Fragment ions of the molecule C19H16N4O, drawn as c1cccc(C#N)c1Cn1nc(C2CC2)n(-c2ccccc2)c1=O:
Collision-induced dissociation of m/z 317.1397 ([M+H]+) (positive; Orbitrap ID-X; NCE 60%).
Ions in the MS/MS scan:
strong (>30%): 116.049 [C8H6N+]
medium (5-30%): 134.060 144.080 89.038 [C7H5+] 84.080 200.081 [C11H10N3O+] 186.066 [C10H8N3O+]
weak (<5%): 68.049
